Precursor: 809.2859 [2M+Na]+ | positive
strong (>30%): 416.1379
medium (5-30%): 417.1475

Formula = C22H20FN3O3
Precursor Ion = C44H40F2N6NaO6+
Fragments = 416.1379 C22H20FN3NaO3+
Instrument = Bruker timsTOF Pro 2
Collision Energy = 20 eV
Ccs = 271.7
